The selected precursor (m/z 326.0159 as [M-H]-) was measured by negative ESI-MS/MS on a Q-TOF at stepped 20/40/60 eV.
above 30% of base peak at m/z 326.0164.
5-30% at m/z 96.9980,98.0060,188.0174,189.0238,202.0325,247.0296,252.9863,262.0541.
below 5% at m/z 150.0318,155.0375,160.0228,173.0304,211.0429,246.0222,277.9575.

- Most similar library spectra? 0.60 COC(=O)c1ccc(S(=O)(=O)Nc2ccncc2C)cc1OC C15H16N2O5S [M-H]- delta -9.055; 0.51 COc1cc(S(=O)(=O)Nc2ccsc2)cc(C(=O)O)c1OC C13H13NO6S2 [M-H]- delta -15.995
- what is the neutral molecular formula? C13H13NO5S2
- Annotated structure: COC(=O)c1ccc(S(=O)(=O)Nc2ccsc2)cc1OC
